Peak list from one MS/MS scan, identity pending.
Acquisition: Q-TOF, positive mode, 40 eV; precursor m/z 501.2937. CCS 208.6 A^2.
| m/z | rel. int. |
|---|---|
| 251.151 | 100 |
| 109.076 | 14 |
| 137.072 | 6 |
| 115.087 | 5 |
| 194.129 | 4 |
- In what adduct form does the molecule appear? [2M+H]+
- What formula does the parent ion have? C24H37N8O4+
- Major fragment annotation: 251.151 C12H19N4O2+, 194.129 C10H16N3O+, 137.072 C7H9N2O+, 115.087 C5H11N2O+, 109.076 C6H9N2+
- The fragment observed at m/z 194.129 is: C10H16N3O+
- Assigned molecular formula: C12H18N4O2
- Rings/DBs: 6
- Predicted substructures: amide; lactam; piperazine; pyrazole
- Name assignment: 4-[2-(3,5-dimethyl-1H-pyrazol-4-yl)acetyl]-1-methylpiperazin-2-one
- Suggested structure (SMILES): Cc1n[nH]c(C)c1CC(=O)N1CCN(C)C(=O)C1
